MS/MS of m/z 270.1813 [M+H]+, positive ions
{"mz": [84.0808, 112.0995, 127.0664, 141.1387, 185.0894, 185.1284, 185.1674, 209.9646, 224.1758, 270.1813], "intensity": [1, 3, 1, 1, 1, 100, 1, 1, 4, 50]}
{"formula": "C13H23N3O3", "precursor_ion": "C13H24N3O3+", "fragments": "224.1758 C12H22N3O+, 185.1284 C9H17N2O2+, 112.0995 C6H12N2+", "rdbe": "4", "smiles": "CC(C(=O)O)N1CCN(C(C)C(=O)NC2CC2)CC1", "instrument": "Orbitrap ID-X", "collision_energy": "NCE 20"}
